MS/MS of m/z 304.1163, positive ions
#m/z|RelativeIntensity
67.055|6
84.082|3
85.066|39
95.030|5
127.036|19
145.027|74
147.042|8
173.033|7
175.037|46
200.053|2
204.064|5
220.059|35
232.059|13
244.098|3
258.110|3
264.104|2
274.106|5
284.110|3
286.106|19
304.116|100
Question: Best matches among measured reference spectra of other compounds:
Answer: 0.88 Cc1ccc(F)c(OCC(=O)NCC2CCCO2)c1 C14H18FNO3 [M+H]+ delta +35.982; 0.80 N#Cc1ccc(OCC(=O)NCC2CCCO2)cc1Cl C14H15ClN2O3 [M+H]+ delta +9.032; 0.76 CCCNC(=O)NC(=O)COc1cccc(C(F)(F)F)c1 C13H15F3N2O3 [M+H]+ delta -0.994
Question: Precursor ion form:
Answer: [M+H]+
Question: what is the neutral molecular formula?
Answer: C14H16F3NO3
Question: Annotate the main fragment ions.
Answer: 286.106 C14H15F3NO2+, 232.059 C10H9F3NO2+, 220.059 C9H9F3NO2+, 175.037 C8H6F3O+, 147.042 C7H6F3+, 145.027 C7H4F3+, 85.066 C5H9O+, 67.055 C5H7+
Question: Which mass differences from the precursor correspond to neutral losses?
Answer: H2O (water) to 286.106
Question: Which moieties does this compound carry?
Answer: amide, benzene ring, trifluoromethyl
Question: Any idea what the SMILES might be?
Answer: O=C(COc1cccc(C(F)(F)F)c1)NCC1CCCO1
Question: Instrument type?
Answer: Bruker timsTOF Pro 2
Question: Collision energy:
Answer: 20/40/60 eV combined
Question: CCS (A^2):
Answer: 169.3
